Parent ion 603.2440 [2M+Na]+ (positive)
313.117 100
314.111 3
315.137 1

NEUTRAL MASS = 290.1267
FORMULA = C15H18N2O4
INSTRUMENT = Bruker timsTOF Pro 2
COLLISION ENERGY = 40 eV
CCS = 240.3
